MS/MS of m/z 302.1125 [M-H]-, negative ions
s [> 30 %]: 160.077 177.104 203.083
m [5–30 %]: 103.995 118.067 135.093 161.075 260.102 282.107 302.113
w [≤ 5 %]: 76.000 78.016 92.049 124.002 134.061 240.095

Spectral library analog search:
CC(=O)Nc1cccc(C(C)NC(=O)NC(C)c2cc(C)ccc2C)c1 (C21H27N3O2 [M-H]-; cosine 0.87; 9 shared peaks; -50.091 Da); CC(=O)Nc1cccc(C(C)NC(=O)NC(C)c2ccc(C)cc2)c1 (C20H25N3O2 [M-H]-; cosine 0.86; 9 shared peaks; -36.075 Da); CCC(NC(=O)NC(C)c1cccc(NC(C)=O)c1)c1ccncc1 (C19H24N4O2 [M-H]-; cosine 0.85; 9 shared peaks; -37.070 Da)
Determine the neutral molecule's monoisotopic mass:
303.1195
Formula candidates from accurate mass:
C13H16F3N3O2 (+1.0 ppm), C15H20ClF2NO (-1.2 ppm), C16H15F2N3O (+4.8 ppm), C8H23ClN5O3P (-9.7 ppm), C12H24Cl2FNO2 (+9.8 ppm); 32 CHNOPSFCl formulas within 10 ppm
Give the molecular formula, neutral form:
C13H16F3N3O2
Note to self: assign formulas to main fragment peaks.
203.083 C11H11N2O2-; 177.104 C10H13N2O-; 118.067 C8H8N-
Suggested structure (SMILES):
CC(=O)Nc1cccc(C(C)NC(=O)NCC(F)(F)F)c1
What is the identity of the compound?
N-[3-(1-{[(2,2,2-trifluoroethyl)carbamoyl]amino}ethyl)phenyl]acetamide
Instrument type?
Bruker timsTOF Pro 2
Energy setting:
20/40/60 eV combined
Collision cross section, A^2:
163.9
